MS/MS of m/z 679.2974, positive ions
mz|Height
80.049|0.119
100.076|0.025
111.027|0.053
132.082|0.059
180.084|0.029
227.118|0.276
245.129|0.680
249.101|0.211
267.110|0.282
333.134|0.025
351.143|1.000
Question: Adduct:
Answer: [2M+Na]+
Question: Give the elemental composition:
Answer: C17H20N4O3
Question: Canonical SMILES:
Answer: Cc1noc(C2CC(O)CN2CC(=O)N2CCc3ccccc32)n1
Question: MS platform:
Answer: Bruker timsTOF Pro 2
Question: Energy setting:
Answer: 60 eV
Question: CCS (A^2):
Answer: 246.2
